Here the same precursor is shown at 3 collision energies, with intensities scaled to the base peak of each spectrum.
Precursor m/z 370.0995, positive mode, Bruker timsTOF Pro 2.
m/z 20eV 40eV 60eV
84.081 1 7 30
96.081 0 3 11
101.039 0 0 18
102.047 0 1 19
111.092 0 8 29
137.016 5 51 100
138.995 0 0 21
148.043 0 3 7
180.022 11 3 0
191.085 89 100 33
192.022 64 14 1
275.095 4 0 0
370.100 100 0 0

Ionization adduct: [M+H]+. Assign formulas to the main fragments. 192.022 C10H7ClNO+; 180.022 C9H7ClNO+; 111.092 C6H11N2+; 96.081 C6H10N+; 84.081 C5H10N+. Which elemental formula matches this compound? C16H20ClN3O3S. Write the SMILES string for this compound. CS(=O)(=O)NC1CCCN(Cc2ncc(-c3ccccc3Cl)o2)C1. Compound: N-(1-{[5-(2-chlorophenyl)-1,3-oxazol-2-yl]methyl}piperidin-3-yl)methanesulfonamide.
